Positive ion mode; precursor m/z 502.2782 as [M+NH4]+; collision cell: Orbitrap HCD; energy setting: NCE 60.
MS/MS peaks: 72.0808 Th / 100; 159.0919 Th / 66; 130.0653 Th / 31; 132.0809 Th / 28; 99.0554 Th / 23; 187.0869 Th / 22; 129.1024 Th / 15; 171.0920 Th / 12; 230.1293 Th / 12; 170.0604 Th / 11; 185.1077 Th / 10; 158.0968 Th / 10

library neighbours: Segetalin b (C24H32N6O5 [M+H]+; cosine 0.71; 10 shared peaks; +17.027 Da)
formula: C24H32N6O5
fragments: 159.0919 C10H11N2+, 132.0809 C9H10N+, 130.0653 C9H8N+, 72.0808 C4H10N+
class: Carboxylic acids and derivatives / Amino acids, peptides, and analogues
groups: lactam; benzene ring; indole
smiles: CC1NC(=O)CNC(=O)C(C(C)C)NC(=O)C(C)NC(=O)C(Cc2c[nH]c3ccccc23)NC1=O
